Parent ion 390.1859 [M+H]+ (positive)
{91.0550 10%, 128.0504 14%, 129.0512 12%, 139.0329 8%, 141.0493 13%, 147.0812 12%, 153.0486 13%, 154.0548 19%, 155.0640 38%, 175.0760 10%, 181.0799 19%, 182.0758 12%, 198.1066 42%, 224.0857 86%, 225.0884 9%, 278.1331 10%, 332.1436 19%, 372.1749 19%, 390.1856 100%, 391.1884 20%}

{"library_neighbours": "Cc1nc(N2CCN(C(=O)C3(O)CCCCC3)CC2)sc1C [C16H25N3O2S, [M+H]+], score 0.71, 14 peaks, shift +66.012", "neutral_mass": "389.1773", "formula": "C20H27N3O3S", "fragments": "224.0857 C10H14N3OS+; 198.1066 C9H16N3S+; 155.0640 C7H11N2S+", "groups": "amide, alcohol, benzene ring, piperazine, thiazole", "smiles": "CCc1cnc(N2CCN(C(=O)C(Oc3ccccc3)C(C)(C)O)CC2)s1", "instrument": "Bruker timsTOF Pro 2", "collision_energy": "20/40/60 eV combined", "ccs": "191.5"}
